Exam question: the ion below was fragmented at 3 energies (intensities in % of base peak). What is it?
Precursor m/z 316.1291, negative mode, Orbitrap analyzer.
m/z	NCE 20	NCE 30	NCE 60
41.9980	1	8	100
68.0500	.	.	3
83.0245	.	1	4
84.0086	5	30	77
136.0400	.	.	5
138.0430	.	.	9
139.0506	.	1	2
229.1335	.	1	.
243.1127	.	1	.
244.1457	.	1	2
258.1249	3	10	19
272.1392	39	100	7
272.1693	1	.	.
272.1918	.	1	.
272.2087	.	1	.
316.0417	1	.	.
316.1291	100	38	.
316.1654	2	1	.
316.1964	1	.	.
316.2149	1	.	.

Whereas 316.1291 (C16H18N3O4-) is the most intense fragment under gentle conditions, 41.9980 (CNO-) prevails under harsh ones.
1. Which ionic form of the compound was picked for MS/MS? [M-H]-
2. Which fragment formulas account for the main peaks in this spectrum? 272.1392 C15H18N3O2-, 258.1249 C14H16N3O2-, 84.0086 C3H2NO2-, 41.9980 CNO-
3. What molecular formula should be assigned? C16H19N3O4
4. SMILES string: O=C(O)CN1C(=O)NC2(CCN(Cc3ccccc3)CC2)C1=O
